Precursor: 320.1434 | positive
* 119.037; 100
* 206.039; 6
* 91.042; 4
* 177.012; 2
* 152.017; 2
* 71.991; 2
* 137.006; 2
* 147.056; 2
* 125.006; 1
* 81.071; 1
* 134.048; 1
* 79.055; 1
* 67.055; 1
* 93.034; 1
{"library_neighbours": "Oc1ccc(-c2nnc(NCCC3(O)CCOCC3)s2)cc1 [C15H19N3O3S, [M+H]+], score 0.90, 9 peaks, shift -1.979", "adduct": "[M+H]+", "formula": "C16H21N3O2S", "smiles": "CC1(C)CC(O)CCN(c2nnc(-c3ccc(O)cc3)s2)C1", "name": "1-[5-(4-hydroxyphenyl)-1,3,4-thiadiazol-2-yl]-6,6-dimethylazepan-4-ol", "instrument": "Bruker timsTOF Pro 2", "collision_energy": "60 eV", "ccs": "177.2"}
